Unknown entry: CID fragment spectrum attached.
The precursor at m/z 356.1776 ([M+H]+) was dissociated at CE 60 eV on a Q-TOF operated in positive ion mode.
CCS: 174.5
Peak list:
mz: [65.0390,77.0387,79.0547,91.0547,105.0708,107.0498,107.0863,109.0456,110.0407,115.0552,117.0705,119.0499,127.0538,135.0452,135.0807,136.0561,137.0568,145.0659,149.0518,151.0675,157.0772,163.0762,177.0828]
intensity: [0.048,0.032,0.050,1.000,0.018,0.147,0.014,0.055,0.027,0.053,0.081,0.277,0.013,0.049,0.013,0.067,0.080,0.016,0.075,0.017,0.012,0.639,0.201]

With [M+H]+ as the ion type, we get M = 356.1776 - 1.0073 = 355.1703.
48 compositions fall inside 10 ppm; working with C20H22FN3O2 (+2.0 ppm; RDBE 11).
Product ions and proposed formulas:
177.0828 C10H10FN2+, loss of C10H13NO2
163.0762 C10H11O2+, loss of C10H12FN3
149.0518 C8H6FN2+, loss of C12H17NO2
109.0456 C7H6F+, loss of C13H17N3O2; fluorobenzyl
91.0547 C7H7+, loss of C13H16FN3O2; benzyl/tropylium
Possible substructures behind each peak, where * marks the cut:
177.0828 *Cc1nc2c(F)cccc2n1CC
163.0762 *C(C)c1ccc2c(c1)OCCO2
Matched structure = [1-(2,3-dihydro-1,4-benzodioxin-6-yl)ethyl][(1-ethyl-4-fluoro-1H-1,3-benzodiazol-2-yl)methyl]amine, C20H22FN3O2, CCn1c(CNC(C)c2ccc3c(c2)OCCO3)nc2c(F)cccc21
Isomers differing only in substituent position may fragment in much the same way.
